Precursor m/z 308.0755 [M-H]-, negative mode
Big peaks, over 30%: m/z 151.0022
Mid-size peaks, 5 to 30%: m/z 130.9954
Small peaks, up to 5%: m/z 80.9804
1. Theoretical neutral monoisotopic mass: 309.0835
2. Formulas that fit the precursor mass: C10H11N7O5 (+2.0 ppm), C15H16FNO3S (-2.3 ppm), C10H20ClN5S2 (-6.8 ppm), C10H14ClF2N5O2 (+7.7 ppm), C12H15ClF3N3O (-9.1 ppm); 50 CHNOPSFCl formulas within 10 ppm
3. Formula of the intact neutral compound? C15H16FNO3S
4. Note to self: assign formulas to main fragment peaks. 151.0022 C8H4FS-; 130.9954 C8H3S-
5. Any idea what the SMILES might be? O=C(NC1(CO)CCOCC1)c1cc2cc(F)ccc2s1
6. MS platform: Bruker timsTOF Pro 2
7. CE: 60 eV
8. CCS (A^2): 170.0
